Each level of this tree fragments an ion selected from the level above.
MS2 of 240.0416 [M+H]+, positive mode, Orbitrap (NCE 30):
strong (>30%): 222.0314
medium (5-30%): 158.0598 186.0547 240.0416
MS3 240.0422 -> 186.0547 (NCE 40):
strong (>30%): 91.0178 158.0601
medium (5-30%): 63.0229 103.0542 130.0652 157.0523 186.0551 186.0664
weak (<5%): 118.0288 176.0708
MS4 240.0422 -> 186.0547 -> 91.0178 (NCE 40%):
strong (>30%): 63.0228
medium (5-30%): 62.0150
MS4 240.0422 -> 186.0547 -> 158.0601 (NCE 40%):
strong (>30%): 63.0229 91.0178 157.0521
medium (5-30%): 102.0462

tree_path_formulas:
C11H11ClNO3+ -(ClH3O)-> C11H8NO2+ -(C5H5NO)-> C6H3O+
C11H11ClNO3+ -(ClH3O)-> C11H8NO2+ -(CO)-> C10H8NO+
1. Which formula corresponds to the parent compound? C11H10ClNO3
2. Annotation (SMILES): O=C(O)c1ccc(Cl)c(N2CCCC2=O)c1
